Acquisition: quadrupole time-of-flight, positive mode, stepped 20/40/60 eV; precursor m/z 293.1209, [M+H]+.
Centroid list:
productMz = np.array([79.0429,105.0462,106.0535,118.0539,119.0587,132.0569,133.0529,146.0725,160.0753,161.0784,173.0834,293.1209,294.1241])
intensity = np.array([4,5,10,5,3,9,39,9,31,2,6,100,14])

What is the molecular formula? C17H13FN4
Which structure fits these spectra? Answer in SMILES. Fc1ccc(C#CCNc2ccc(-n3cncn3)cc2)cc1
